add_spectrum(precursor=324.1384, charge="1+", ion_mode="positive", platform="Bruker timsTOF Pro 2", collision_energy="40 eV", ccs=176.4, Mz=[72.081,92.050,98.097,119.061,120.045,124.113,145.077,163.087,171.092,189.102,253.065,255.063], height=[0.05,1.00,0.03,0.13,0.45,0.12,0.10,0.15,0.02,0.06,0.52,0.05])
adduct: [M+H]+
fragments: 253.065 C11H13N2O3S+, 120.045 C7H6NO+, 92.050 C6H6N+
formula: C15H21N3O3S
smiles: Cc1cccc(C(=O)NC2CS(=O)(=O)CC2N2CCCC2)n1
